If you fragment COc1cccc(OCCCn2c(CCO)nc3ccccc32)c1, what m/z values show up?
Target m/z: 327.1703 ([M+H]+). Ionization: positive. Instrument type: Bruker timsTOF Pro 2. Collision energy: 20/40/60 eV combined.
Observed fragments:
327.1707	100	C19H23N2O3+
159.0923	38	C10H11N2+
137.0602	17	C8H9O2+
132.0686	16	C8H8N2+
145.0765	13	C9H9N2+
157.0765	8	C10H9N2+
77.0386	7	C6H5+
107.0492	7	C7H7O+
Ion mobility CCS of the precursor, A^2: 175.1
